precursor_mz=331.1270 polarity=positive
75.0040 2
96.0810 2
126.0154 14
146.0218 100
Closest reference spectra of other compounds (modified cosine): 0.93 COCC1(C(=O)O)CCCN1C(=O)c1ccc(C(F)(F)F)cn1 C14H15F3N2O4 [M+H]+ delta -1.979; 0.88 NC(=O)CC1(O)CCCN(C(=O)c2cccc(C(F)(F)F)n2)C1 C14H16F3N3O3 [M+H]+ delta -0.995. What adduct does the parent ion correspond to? [M+H]+. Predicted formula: C15H17F3N2O3. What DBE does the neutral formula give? 7. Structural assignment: O=C(O)CCC1CCCN(C(=O)c2ncccc2C(F)(F)F)C1. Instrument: Bruker timsTOF Pro 2. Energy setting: 60 eV. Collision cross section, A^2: 163.9.
